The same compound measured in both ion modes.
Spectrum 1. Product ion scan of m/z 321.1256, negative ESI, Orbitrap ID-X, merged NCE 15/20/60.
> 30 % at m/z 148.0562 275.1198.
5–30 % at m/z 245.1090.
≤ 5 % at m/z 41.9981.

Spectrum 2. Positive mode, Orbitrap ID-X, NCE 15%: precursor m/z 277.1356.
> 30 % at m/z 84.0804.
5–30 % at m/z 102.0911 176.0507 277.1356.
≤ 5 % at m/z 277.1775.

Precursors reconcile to 276.1274 from 321.1256 as [M+HCOO]-; 276.1283 from 277.1356 as [M+H]+.
FORMULA: C15H17FN2O2
FRAGMENTS: from the [M+HCOO]- precursor, 275.1198 C15H16FN2O2-; 245.1090 C14H14FN2O-; 148.0562 C9H7FN-
SMILES: Cc1cc(F)cc2[nH]c(C(=O)NC3(CCO)CC3)cc12
